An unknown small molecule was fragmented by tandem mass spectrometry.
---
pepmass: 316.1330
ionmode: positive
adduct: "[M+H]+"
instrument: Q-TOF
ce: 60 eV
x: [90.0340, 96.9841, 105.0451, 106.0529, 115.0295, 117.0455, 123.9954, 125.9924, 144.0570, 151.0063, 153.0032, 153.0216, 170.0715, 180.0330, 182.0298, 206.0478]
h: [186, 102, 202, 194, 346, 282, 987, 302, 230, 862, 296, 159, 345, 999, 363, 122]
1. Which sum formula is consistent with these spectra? C16H18ClN5
2. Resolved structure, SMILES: Cc1nc(N2CCC(c3cnn(C)c3)CC2)c(Cl)cc1C#N
